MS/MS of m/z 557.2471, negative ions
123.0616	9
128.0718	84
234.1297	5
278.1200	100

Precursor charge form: [2M-H]-
MolecularFormula: C15H18FNO3
What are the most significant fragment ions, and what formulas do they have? 278.1200 C15H17FNO3-; 234.1297 C14H17FNO-; 128.0718 C6H10NO2-; 123.0616 C8H8F-
Structural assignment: CC(C(=O)N1CCCC(C(=O)O)C1)c1cccc(F)c1
Which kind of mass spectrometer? Bruker timsTOF Pro 2
CE: 40 eV
Collision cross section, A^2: 226.5
